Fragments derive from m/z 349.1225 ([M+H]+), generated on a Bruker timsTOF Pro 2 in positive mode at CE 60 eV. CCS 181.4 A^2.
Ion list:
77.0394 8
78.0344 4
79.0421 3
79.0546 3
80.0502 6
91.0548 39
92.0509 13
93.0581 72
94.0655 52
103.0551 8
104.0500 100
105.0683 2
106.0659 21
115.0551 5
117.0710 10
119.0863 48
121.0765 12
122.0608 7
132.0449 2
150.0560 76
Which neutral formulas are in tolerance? C17H20N2O4S (+2.4 ppm), C15H22F2N2OS2 (+3.1 ppm), C15H22FO6P (+4.1 ppm), C13H20N2O9 (-4.8 ppm); 94 CHNOPSFCl formulas within 10 ppm
What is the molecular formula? C17H20N2O4S
Q: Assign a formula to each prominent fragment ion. 150.0560 C8H8NO2+, 104.0500 C7H6N+, 93.0581 C6H7N+
Proposed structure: Cc1cc(C)c(S(=O)(=O)NC(Cc2ccncc2)C(=O)O)c(C)c1
Substance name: 3-(pyridin-4-yl)-2-(2,4,6-trimethylbenzenesulfonamido)propanoic acid
